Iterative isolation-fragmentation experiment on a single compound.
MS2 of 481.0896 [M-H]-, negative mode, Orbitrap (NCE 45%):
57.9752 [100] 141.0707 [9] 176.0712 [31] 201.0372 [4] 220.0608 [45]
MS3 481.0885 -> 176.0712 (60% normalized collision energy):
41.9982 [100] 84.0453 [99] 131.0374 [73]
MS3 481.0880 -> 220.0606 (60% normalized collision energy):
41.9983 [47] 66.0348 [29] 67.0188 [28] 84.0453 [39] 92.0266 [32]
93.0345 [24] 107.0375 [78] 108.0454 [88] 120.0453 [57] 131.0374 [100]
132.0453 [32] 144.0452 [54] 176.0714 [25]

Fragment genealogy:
C24H21N2O5S2- -(C14H11NO3S2)-> C10H10NO2-
C24H21N2O5S2- -(C13H11NOS2)-> C11H10NO4-
Formula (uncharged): C24H22N2O5S2. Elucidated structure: CC(=Cc1ccccc1)C=C1SC(=S)N(CCCC(=O)Nc2ccc(C(=O)O)c(O)c2)C1=O.
